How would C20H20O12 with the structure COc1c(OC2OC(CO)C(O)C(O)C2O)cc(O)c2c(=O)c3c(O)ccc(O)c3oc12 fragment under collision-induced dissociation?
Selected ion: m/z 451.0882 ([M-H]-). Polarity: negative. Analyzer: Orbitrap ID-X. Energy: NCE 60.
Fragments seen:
245.0080 (1.00)(C12H5O6-) 273.0029 (0.60)(C13H5O7-) 274.0107 (0.41)(C13H6O7-) 201.0187 (0.18) 229.0133 (0.14)(C12H5O5-) 217.0135 (0.10) 177.0190 (0.10) 202.0266 (0.04) 173.0241 (0.04) 218.0214 (0.03) 157.0293 (0.03)
